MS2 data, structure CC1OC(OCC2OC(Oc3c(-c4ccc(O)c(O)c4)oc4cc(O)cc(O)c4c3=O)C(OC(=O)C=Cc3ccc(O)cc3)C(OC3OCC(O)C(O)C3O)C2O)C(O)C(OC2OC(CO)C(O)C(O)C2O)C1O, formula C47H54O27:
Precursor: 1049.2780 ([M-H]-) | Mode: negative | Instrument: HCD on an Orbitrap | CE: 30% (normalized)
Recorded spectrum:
peak 145.0291 I=5 (C9H5O2-)
peak 151.0033 I=2 (C7H3O4-)
peak 163.0394 I=3 (C9H7O3-)
peak 178.9983 I=3
peak 229.0493 I=2
peak 299.0180 I=27 (C15H7O7-)
peak 300.0257 I=36 (C15H8O7-)
peak 301.0337 I=100 (C15H9O7-)
peak 414.2382 I=2
peak 483.3108 I=2
